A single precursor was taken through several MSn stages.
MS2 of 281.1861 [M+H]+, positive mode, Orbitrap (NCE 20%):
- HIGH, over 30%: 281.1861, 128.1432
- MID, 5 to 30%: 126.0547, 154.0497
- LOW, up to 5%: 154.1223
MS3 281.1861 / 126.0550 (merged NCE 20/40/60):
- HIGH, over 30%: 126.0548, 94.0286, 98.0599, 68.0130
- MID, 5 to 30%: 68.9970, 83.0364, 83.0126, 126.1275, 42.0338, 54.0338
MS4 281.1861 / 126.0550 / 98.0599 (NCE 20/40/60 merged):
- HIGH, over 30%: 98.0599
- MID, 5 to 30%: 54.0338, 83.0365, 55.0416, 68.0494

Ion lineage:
C15H25N2O3+, minus C9H17NO gives C6H8NO2+, minus CO gives C5H8NO+
{"formula": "C15H24N2O3", "smiles": "CCC1CCCN(C(=O)CCc2cc(OC)no2)CC1"}
